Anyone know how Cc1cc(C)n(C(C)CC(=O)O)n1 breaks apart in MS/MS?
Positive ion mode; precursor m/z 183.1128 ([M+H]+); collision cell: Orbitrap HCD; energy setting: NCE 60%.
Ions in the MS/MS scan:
41.0384=67 (C3H5+)
42.0337=71
43.0177=216 (C2H3O+)
45.0333=166 (C2H5O+)
56.0492=284
69.0332=238 (C4H5O+)
70.0648=39
97.0757=999 (C5H9N2+)
123.0914=107 (C7H11N2+)
